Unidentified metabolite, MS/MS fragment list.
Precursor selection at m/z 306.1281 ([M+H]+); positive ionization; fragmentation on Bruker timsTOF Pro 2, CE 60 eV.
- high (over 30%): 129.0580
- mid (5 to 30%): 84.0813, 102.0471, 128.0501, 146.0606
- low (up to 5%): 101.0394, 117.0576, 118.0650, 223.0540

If [M+H]+ is correct, the neutral compound is 306.1281 - 1.0073 = 305.1208 Da.
42 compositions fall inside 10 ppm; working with C15H19N3O2S (+3.4 ppm; RDBE 8).
Formulas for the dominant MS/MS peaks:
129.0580 C9H7N+, loss of C6H13N2O2S
128.0501 C9H6N+, loss of C6H14N2O2S
84.0813 C5H10N+, loss of C10H10N2O2S
Fragments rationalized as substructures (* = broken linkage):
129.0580 *c1cccc2cnccc12
128.0501 *c1cccc2cnccc12
84.0813 *C1(CN)CCC1
The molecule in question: N-[1-(aminomethyl)cyclobutyl]-N-methylisoquinoline-5-sulfonamide (C15H19N3O2S), SMILES CN(C1(CN)CCC1)S(=O)(=O)c1cccc2cnccc12.
